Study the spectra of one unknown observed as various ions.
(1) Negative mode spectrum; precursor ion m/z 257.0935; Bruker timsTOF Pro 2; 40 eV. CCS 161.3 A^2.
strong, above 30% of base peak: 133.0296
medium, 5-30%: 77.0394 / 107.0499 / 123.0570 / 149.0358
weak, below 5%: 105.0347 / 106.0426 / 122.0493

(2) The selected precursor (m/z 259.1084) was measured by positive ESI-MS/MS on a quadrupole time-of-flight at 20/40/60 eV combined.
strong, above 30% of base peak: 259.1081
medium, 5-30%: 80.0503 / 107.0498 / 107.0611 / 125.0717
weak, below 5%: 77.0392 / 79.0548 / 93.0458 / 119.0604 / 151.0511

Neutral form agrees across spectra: 258.1008 from 257.0935 as [M-H]-; 258.1011 from 259.1084 as [M+H]+.
MolecularFormula: C14H14N2O3
What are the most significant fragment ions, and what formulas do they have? from the [M+H]+ precursor, 125.0717 C6H9N2O+, 119.0604 C7H7N2+, 107.0611 C6H7N2+, 107.0498 C7H7O+, 80.0503 C5H6N+
What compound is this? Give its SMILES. Cc1cc(NC(=O)Cc2ccccc2O)c[nH]c1=O
